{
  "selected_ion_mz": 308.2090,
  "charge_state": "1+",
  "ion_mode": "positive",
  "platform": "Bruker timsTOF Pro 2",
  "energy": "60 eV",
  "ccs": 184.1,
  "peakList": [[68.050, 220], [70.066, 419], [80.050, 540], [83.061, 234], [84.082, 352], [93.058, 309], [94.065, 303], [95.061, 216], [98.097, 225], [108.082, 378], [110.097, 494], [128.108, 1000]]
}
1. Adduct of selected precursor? [M+H]+
2. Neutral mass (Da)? 307.2008
3. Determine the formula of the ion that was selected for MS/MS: C15H26N5O2+
4. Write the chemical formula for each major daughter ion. 128.108 C7H14NO+, 110.097 C7H12N+, 108.082 C7H10N+, 80.050 C5H6N+, 70.066 C4H8N+
5. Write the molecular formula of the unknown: C15H25N5O2
6. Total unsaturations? 6
7. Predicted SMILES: CC1CN(Cc2cn(CC(=O)NCC3CC3)nn2)CC(C)O1
